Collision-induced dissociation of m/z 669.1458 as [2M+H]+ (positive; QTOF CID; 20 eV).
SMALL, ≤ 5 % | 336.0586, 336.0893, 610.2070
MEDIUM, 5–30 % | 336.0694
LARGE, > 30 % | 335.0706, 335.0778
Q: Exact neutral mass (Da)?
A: 334.0678
Q: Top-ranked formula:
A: C15H9F3N4O2
